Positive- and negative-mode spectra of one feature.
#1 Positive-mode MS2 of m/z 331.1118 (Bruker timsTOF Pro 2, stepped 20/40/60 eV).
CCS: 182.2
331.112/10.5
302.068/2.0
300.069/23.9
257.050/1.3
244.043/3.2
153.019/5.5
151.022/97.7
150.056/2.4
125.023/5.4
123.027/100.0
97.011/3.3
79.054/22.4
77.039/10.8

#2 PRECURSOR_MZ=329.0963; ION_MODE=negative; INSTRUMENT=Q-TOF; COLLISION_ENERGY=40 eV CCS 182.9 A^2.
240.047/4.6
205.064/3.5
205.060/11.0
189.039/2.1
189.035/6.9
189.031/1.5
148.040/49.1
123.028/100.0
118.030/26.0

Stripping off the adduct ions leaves 330.1045 from 331.1118 as [M+H]+; 330.1036 from 329.0963 as [M-H]-.
So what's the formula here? C17H18N2O3S
Key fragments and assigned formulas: from the [M-H]- precursor, 240.047 C14H10NOS-; 148.040 C8H6NO2-; 123.028 C7H7S-; 118.030 C7H4NO-
Common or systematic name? 3-cyclopropyl-N-[2-methoxy-5-(methylcarbamoyl)phenyl]thiophene-2-carboxamide
Structure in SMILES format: CNC(=O)c1ccc(OC)c(NC(=O)c2sccc2C2CC2)c1
